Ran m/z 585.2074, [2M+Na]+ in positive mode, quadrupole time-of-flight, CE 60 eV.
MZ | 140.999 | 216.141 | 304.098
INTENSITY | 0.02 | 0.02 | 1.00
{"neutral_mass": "281.1086", "formula": "C14H19NO3S", "fragments": "304.098 C14H19NNaO3S+", "smiles": "Cc1ccccc1CC(=O)N(C)C1CCS(=O)(=O)C1", "name": "N-(1,1-dioxo-1lambda6-thiolan-3-yl)-N-methyl-2-(2-methylphenyl)acetamide"}
